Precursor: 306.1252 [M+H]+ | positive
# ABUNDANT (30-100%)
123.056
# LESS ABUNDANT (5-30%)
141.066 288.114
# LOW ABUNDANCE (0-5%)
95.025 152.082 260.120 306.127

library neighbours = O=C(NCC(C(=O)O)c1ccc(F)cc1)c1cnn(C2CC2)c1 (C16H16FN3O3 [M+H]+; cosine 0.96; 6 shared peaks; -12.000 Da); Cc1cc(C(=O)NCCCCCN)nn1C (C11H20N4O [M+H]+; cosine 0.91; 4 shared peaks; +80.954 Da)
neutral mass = 305.1176
formula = C15H16FN3O3
smiles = CCn1cc(C(=O)NCC(C(=O)O)c2ccc(F)cc2)cn1
instrument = Bruker timsTOF Pro 2
collision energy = 20 eV
ccs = 169.8
